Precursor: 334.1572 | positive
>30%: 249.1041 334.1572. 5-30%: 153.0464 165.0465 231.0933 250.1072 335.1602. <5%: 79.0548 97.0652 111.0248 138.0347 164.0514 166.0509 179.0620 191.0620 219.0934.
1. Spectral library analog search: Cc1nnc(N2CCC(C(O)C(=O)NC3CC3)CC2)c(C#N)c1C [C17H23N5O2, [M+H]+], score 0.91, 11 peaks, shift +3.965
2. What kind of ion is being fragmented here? [M+H]+
3. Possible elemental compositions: C19H24ClNO2 (+1.1 ppm), C16H25ClFNO3 (-2.3 ppm), C17H20FN3O3 (+3.2 ppm), C12H20F5N3O2 (+7.1 ppm); 48 CHNOPSFCl formulas within 10 ppm
4. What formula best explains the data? C17H20FN3O3
5. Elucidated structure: O=C(NC1CC1)C(O)C1CCN(c2nc3cc(F)ccc3o2)CC1
6. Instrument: Bruker timsTOF Pro 2
7. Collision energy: stepped 20/40/60 eV
8. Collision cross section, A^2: 177.0
